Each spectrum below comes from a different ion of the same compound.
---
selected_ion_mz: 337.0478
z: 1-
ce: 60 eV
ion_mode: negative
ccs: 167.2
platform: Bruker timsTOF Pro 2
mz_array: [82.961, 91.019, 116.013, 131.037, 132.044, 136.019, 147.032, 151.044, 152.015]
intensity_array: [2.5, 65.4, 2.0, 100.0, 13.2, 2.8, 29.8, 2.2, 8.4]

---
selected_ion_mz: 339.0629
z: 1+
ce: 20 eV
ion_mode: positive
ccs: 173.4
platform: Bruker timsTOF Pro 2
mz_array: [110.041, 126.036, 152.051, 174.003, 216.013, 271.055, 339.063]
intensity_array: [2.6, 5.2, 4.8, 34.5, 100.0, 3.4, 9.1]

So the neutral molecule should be 338.0551 from 337.0478 as [M-H]-; 338.0556 from 339.0629 as [M+H]+.
Which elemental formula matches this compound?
C12H13F3N2O4S
Major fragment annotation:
from the [M+H]+ precursor, 271.055 C11H12FN2O3S+, 174.003 C6H5FNO2S+, 152.051 C8H7FNO+
Give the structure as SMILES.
CC(=O)Nc1ccc(S(=O)(=O)N2CC(OC(F)F)C2)cc1F
Which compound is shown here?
N-(4-{[3-(difluoromethoxy)azetidin-1-yl]sulfonyl}-2-fluorophenyl)acetamide
